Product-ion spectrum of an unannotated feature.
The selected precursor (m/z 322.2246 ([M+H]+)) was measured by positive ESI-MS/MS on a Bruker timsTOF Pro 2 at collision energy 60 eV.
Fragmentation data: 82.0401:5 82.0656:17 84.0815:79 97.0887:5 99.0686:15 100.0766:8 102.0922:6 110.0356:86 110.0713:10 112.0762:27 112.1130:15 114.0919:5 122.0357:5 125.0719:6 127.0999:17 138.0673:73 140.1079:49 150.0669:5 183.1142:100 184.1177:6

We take [M+H]+, so the intact neutral weighs 322.2246 - 1.0073 = 321.2173 Da.
10 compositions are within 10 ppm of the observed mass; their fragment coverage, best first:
C16H27N5O2 +2.6 ppm, 99%
C11H28ClN9 +5.3 ppm, 95%
C11H25F2N9 -8.6 ppm, 51%
C13H31N5O2S -7.9 ppm, 46%
Since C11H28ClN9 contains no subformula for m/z 125.0719, and C16H27N5O2 yields C6H9N2O+, the latter is preferred.
Fragment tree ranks C16H27N5O2 first (+2.6 ppm, RDBE 6).
So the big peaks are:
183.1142 C9H15N2O2+, loss of C7H13N3
140.1079 C8H14NO+, loss of C8H14N4O
138.0673 C6H8N3O+, loss of C10H20N2O
110.0356 C4H4N3O+, loss of C12H24N2O
84.0815 C5H10N+, loss of C11H18N4O2; tetrahydropyridinium (piperidine type)
Observed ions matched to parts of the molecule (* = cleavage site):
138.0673 *C(=O)Nc1cnn(CC)c1
110.0356 *C(=O)Nc1cnn(*)c1
84.0815 *C1CCN(*)CC1
All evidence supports C16H27N5O2 with the connectivity CCn1cc(NC(=O)N2CCC(N3CCOC(C)C3)CC2)cn1.
Note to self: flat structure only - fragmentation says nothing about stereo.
